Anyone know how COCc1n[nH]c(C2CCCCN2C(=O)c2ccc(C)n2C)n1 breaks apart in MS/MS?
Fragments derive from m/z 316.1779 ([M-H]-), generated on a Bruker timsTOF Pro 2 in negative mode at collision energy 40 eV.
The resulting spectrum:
137.072 223 C7H9N2O-
146.072 78 C8H8N3-
147.079 71
148.088 85 C8H10N3-
151.075 64
178.099 999 C9H12N3O-
221.104 61 C10H13N4O2-
316.177 122 C16H22N5O2-
